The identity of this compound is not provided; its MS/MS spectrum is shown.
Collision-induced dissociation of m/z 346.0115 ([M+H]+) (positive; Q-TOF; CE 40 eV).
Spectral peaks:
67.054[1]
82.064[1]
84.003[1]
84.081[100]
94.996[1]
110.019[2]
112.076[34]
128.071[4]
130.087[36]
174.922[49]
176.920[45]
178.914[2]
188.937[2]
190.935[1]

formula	C13H16BrNO3S
smiles	CC1(C(=O)O)CCN(C(=O)CCc2cc(Br)cs2)C1
name	1-[3-(4-bromothiophen-2-yl)propanoyl]-3-methylpyrrolidine-3-carboxylic acid
